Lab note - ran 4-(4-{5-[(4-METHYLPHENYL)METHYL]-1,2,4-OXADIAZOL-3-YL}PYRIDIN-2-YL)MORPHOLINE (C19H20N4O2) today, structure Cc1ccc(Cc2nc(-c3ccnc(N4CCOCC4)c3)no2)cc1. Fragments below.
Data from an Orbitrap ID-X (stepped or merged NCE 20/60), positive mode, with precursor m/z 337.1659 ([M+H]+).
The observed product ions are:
105.0698=0.08
146.0712=0.29
161.0822=0.05
162.0661=0.45
190.0975=0.07
206.0925=0.09
293.1399=0.07
337.1657=1.00
